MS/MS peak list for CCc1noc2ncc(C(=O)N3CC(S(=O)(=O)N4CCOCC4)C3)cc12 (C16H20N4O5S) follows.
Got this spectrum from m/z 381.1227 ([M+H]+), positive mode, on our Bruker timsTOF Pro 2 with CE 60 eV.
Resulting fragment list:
dominant (over 30%) | 147.021 [C4H7N2O2S+] / 119.025 [C6H3N2O+]
intermediate (5 to 30%) | 188.046 [C9H6N3O2+] / 120.033 [C6H4N2O+] / 100.077 / 91.030 [C5H3N2+] / 160.052 [C8H6N3O+] / 114.092
